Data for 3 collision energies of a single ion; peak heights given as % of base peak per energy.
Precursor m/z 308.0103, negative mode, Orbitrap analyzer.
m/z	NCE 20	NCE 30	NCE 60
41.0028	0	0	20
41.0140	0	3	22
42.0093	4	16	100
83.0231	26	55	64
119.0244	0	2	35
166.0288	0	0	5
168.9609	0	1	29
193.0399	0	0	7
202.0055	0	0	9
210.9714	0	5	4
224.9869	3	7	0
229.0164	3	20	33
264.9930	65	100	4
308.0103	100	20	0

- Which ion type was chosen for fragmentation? [M-H]-
- Neutral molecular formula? C12H9Cl2N5O
- Please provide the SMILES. C(Nc1nn[nH]n1)c1ccc(-c2cc(Cl)ccc2Cl)o1
